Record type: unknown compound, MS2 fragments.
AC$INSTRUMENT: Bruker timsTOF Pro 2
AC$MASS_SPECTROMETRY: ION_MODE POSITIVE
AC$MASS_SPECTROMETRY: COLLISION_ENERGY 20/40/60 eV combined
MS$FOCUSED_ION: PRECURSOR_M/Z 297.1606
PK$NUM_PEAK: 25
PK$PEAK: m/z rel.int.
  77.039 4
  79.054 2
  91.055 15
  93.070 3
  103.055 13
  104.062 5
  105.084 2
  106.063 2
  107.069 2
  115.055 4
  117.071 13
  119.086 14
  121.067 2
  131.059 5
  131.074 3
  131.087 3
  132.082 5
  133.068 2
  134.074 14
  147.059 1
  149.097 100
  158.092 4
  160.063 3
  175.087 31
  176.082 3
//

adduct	[M+H]+
formula	C18H20N2O2
groups	lactam, methoxy, aniline nitrogen, benzene ring
smiles	COc1ccc(C)cc1C(C)Nc1ccc2c(c1)C(=O)NC2
